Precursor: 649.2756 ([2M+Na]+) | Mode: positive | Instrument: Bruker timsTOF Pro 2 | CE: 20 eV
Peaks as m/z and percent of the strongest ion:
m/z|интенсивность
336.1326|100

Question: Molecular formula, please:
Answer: C17H19N3O3
Question: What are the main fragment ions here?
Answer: 336.1326 C17H19N3NaO3+
